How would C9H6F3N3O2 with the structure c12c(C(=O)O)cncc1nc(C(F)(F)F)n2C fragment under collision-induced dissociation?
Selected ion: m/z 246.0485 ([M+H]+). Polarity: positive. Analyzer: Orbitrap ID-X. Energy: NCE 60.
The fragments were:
strong (>30%): 182.0525 [C8H6F2N3+] 202.0587 [C8H7F3N3+] 218.0538 [C8H7F3N3O+]
medium (5-30%): 132.0555 [C7H6N3+] 133.0633 [C7H7N3+] 139.0301 141.0258 200.0431 [C8H5F3N3+]
